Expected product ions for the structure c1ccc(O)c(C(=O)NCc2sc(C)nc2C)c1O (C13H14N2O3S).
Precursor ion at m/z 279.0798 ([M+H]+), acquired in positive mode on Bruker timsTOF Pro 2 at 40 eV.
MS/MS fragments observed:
- above 30% of base peak: 143.0642, 126.0376, 114.0375
- 5-30%: 137.0234, 73.0105
- below 5%: 145.0600
CCS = 165.6
